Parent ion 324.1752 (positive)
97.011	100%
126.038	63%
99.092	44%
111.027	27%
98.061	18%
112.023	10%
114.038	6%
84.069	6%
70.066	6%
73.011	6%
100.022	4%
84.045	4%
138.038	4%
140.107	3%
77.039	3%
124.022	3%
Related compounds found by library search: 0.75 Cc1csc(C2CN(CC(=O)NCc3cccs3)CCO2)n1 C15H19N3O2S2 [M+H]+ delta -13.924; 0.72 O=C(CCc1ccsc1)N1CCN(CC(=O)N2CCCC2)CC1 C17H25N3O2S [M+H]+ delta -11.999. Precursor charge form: [M+H]+. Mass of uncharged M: 323.1667. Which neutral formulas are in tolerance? C16H25N3O2S (+3.6 ppm), C11H23F2N7S (-7.6 ppm), C9H22FN9OS (+8.4 ppm); 27 CHNOPSFCl formulas within 10 ppm. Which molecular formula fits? C16H25N3O2S. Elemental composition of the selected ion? C16H26N3O2S+. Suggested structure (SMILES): CC(C)NC(=O)CN1CCN(C(=O)CCc2ccsc2)CC1. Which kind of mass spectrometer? Bruker timsTOF Pro 2. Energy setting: 60 eV. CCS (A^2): 178.2.
